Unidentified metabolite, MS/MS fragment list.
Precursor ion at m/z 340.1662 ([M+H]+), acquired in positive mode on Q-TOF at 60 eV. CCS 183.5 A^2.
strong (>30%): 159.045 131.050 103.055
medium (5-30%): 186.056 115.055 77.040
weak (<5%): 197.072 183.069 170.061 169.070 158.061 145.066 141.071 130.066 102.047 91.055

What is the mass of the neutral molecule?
339.1583
Determine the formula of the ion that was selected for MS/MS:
C19H22N3O3+
For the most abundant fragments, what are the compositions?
159.045 C10H7O2+; 131.050 C9H7O+; 115.055 C9H7+; 103.055 C8H7+; 77.040 C6H5+
Give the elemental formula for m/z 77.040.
C6H5+
Product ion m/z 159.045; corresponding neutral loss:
C9H15N3O
Anything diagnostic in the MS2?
77.040 = phenyl
Suggest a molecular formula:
C19H21N3O3
Compute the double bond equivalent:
11
Anyone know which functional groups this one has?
amide; benzene ring; furan; pyrazole
Assigned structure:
c1cccc2oc(C(=O)N3CC(C)(OCC)C3)c(Cn3cccn3)c12
